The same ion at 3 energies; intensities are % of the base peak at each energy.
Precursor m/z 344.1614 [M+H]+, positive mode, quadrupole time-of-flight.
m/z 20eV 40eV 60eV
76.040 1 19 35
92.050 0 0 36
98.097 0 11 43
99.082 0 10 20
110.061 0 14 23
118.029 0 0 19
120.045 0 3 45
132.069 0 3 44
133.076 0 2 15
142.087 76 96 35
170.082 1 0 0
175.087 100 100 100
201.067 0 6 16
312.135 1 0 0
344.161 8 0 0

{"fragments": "201.067 C11H9N2O2+, 175.087 C10H11N2O+, 142.087 C7H12NO2+, 133.076 C8H9N2+, 132.069 C8H8N2+, 120.045 C7H6NO+, 118.029 C7H4NO+, 110.061 C6H8NO+", "formula": "C18H21N3O4", "smiles": "COC(=O)NC1(C(=O)Nc2cccc(-c3ncc(C)o3)c2)CCCC1", "name": "methyl N-(1-{[3-(5-methyl-1,3-oxazol-2-yl)phenyl]carbamoyl}cyclopentyl)carbamate"}
